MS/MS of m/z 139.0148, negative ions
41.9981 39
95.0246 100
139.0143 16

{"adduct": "[M-H]-", "formula": "C5H4N2O3", "precursor_ion": "C5H3N2O3-", "smiles": "O=C(O)c1cn[nH]c(=O)c1", "instrument": "Orbitrap ID-X", "collision_energy": "NCE 15"}
